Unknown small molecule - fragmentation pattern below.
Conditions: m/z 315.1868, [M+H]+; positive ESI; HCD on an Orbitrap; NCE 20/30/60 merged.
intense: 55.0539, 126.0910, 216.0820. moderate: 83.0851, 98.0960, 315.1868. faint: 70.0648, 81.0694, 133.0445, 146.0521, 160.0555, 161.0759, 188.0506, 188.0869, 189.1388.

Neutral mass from [M+H]+: 315.1868 - 1.0073 = 314.1795 Da.
Accurate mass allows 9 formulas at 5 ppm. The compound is C19H23FN2O (+0.3 ppm, 9 rings plus double bonds).
Going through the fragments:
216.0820 C13H11FNO+, loss of C6H13N
188.0869 C12H11FN+, loss of C7H13NO
126.0910 C7H12NO+, loss of C12H12FN
98.0960 C6H12N+, loss of C13H12FNO
83.0851 C6H11+, loss of C13H13FN2O
55.0539 C4H7+, loss of C15H17FN2O
Taken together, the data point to 1-[1-ETHYL-4-(4-FLUOROPHENYL)-1H-PYRROLE-2-CARBONYL]AZEPANE (C19H23FN2O; c1cc(F)ccc1-c1cc(C(=O)N2CCCCCC2)n(CC)c1).
